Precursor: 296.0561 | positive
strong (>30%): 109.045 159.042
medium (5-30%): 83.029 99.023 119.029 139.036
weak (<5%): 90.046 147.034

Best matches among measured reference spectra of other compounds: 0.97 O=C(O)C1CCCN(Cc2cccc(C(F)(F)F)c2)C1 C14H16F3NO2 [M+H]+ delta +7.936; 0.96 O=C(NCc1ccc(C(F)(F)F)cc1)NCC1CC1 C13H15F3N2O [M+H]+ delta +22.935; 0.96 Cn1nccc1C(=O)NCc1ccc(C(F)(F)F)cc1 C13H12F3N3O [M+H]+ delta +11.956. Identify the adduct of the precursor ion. [M+H]+. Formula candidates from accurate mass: C11H12F3NO3S (-0.6 ppm), C12H5F4N5 (+2.4 ppm), C16H9NO5 (+2.5 ppm), C10H15Cl2F4N (-10.0 ppm); 53 CHNOPSFCl formulas within 10 ppm. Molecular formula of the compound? C11H12F3NO3S. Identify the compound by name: 2-{[3-(trifluoromethyl)phenyl]methanesulfonyl}propanamide. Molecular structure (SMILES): c1(CS(=O)(=O)C(C)C(N)=O)cccc(C(F)(F)F)c1. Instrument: Bruker timsTOF Pro 2. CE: 60 eV. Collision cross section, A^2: 154.9.
